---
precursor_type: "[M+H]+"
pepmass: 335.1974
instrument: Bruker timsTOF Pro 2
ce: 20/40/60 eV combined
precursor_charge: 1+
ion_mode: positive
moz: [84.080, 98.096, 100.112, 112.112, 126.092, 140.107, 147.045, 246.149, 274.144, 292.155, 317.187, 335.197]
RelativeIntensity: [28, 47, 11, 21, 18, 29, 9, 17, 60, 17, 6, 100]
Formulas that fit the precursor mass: C18H26N2O4 (+2.6 ppm), C16H31FN2S2 (-3.4 ppm), C13H27ClN6O2 (+5.2 ppm), C12H27N6O3P (+5.7 ppm), C15H30N2O4S (-7.5 ppm); 29 CHNOPSFCl formulas within 10 ppm
Candidate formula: C18H26N2O4
Label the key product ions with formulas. 292.155 C16H22NO4+, 274.144 C16H20NO3+, 246.149 C15H20NO2+, 140.107 C8H14NO+, 126.092 C7H12NO+, 112.112 C7H14N+, 98.096 C6H12N+, 84.080 C5H10N+
Annotated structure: CC1CCN(C(=O)COc2ccc(CC(=O)NCCO)cc2)CC1
